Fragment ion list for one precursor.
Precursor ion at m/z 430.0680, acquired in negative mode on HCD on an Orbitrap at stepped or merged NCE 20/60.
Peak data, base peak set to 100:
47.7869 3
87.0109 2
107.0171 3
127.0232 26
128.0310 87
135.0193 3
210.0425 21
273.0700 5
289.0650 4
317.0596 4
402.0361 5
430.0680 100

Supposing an [M-H]- ion, M works out to 430.0680 + 1.0073 = 431.0753 Da.
142 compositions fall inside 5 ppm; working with C20H15F2N3O4S (+0.3 ppm; RDBE 14).
Candidate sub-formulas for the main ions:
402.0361 C18H10F2N3O4S-, loss of ethylene (C2H4)
317.0596 C15H13N2O4S-, loss of C5HF2N
289.0650 C14H13N2O3S-, loss of C6HF2NO
135.0193 C6H3N2O2-, loss of C14H11F2NO2S
128.0310 C6H4F2N-, loss of C14H10N2O4S
Substructure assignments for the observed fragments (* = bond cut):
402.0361 *N1C(=O)c2cc(S(=O)(=O)Nc3cc(F)ccc3F)ccc2Oc2cccnc21
128.0310 *Nc1cc(F)ccc1F
Output: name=N-(2,5-difluorophenyl)-11-ethyl-10-oxo-10,11-dihydropyrido[3,2-b][1,4]benzoxazepine-8-sulfonamide; formula=C20H15F2N3O4S; smiles=CCN1C(=O)c2cc(S(=O)(=O)Nc3cc(F)ccc3F)ccc2Oc2cccnc21
